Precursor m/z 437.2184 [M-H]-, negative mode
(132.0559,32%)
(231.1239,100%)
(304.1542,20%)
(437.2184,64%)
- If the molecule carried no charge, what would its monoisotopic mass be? 438.2267
- Molecular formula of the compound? C24H30N4O4
- Title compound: N-(1H-1,3-BENZODIAZOL-2-YL)-2-[2-(3,4-DIETHOXYPHENYL)ACETAMIDO]PENTANAMIDE
- Any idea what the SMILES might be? CCCC(NC(=O)Cc1ccc(OCC)c(OCC)c1)C(=O)Nc1nc2ccccc2[nH]1
- Instrument: Orbitrap ID-X
- Which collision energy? 20% (normalized)
